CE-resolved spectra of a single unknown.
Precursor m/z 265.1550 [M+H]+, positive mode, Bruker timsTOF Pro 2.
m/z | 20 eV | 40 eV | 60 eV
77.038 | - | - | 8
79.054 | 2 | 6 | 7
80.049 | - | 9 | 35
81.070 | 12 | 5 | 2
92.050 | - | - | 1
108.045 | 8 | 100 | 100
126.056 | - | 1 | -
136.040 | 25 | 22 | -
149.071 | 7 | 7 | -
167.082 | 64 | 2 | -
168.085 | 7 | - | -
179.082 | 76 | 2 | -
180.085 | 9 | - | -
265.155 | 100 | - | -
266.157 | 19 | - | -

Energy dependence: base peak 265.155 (C14H21N2O3+) at low CE -> 108.045 (C6H6NO+) at high CE.
- Which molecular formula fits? C14H20N2O3
- Top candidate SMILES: Cc1cc(O)nc(C(=O)N(C)CCC2CCCO2)c1
